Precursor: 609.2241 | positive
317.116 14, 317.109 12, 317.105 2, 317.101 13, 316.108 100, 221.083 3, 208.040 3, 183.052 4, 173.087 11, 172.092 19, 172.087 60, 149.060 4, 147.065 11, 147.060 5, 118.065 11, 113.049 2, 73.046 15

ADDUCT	[2M+Na]+
FORMULA	C17H15N3O2
FRAGMENTS	172.087 C10H10N3+
SMILES	O(Cc1nnc(-c2ccccc2)n1C)C(=O)c1ccccc1
INSTRUMENT	Bruker timsTOF Pro 2
COLLISION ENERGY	60 eV
CCS	233.8
